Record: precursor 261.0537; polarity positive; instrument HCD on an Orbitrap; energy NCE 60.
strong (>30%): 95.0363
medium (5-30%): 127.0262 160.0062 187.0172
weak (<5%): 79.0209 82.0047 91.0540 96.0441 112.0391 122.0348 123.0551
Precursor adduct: [M+H]+. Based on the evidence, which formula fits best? C9H12N2O5S. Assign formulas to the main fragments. 187.0172 C6H7N2O3S+; 160.0062 C5H6NO3S+; 95.0363 C5H5NO+. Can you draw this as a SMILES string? CCOc1ccc(S(=O)(=O)NCC(=O)O)cn1.
